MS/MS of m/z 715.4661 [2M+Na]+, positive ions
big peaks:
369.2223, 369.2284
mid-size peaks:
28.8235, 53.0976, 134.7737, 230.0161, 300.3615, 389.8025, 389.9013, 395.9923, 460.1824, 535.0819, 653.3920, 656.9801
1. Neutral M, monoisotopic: 346.2369
2. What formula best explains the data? C19H30N4O2
3. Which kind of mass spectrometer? Bruker timsTOF Pro 2
4. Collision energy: 60 eV
5. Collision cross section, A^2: 269.5
